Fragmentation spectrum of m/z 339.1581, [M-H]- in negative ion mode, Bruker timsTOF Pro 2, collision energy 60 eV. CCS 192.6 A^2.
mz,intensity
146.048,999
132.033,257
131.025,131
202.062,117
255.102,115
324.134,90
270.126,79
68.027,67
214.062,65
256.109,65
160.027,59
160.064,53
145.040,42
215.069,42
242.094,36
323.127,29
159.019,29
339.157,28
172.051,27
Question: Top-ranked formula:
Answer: C17H20N6O2
Question: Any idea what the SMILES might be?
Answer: O=C(c1ccc2[nH]c(=O)n(C)c2c1)N1CCC(Cn2cncn2)CC1
